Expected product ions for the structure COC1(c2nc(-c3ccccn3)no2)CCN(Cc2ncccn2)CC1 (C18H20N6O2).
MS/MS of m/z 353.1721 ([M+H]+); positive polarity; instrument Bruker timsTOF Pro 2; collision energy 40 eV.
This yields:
122.0720 999 C6H8N3+
172.0875 281 C10H10N3+
200.0835 232 C11H10N3O+
174.1037 101 C10H12N3+
94.0537 96 C5H6N2+
78.0351 69 C5H4N+
145.0771 53 C9H9N2+
157.0767 36 C10H9N2+
144.0692 33 C9H8N2+
155.0611 23 C10H7N2+
93.0459 23 C5H5N2+
182.0719 22 C11H8N3+
